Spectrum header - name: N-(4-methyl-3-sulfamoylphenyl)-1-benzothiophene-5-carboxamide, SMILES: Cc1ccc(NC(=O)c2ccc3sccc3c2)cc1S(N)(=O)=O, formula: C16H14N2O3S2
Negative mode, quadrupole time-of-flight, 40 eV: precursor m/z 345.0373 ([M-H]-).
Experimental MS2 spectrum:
79.982; 115 <H2NO2S->
133.011; 184 <C8H5S->
147.056; 300
168.012; 221 <C7H6NO2S->
211.019; 999
265.057; 605 <C16H11NOS->
281.076; 171
345.039; 540 <C16H13N2O3S2->
